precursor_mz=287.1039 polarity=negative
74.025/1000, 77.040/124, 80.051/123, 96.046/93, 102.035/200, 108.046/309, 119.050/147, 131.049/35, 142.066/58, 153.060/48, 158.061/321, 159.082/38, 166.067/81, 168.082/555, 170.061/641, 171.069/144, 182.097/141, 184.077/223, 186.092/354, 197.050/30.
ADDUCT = [M-H]-
FORMULA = C15H16N2O4
PRECURSOR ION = C15H15N2O4-
FRAGMENTS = 186.092 C12H12NO-; 184.077 C12H10NO-; 171.069 C11H9NO-; 170.061 C11H8NO-; 168.082 C12H10N-; 158.061 C10H8NO-; 108.046 C6H6NO-; 74.025 C2H4NO2-
SMILES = Cc1nc(CCC(=O)NCC(=O)O)oc1-c1ccccc1
INSTRUMENT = Bruker timsTOF Pro 2
COLLISION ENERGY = 40 eV
CCS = 172.8
